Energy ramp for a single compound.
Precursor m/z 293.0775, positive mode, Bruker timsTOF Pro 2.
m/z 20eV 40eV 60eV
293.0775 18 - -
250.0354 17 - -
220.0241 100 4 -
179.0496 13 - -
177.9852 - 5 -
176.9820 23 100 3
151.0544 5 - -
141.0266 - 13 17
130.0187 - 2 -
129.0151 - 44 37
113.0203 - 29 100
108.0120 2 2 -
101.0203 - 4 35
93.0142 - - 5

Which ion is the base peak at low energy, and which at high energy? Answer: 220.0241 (C8H8F2NO2S+) and 113.0203 (C6H3F2+), respectively.
adduct	[M+H]+
fragments	250.0354 C9H10F2NO3S+; 220.0241 C8H8F2NO2S+; 176.9820 C6H3F2O2S+; 113.0203 C6H3F2+
formula	C11H14F2N2O3S
smiles	CN(C)C(=O)CN(C)S(=O)(=O)c1c(F)cccc1F
